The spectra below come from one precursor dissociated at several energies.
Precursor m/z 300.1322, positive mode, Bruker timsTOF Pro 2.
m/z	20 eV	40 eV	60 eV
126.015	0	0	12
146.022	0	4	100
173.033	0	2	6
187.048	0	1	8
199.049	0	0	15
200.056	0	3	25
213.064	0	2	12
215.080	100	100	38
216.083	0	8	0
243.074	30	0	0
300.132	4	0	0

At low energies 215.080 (C10H10F3N2+) dominates the spectrum; 146.022 (C6H3F3N+) does so at high energies.
{"adduct": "[M+H]+", "fragments": "243.074 C11H10F3N2O+; 215.080 C10H10F3N2+; 213.064 C10H8F3N2+; 200.056 C9H7F3N2+; 199.049 C9H6F3N2+; 146.022 C6H3F3N+; 126.015 C6H2F2N+", "formula": "C14H16F3N3O", "smiles": "O=C(NC1CC1)C1CCCN1c1ccc(C(F)(F)F)cn1"}
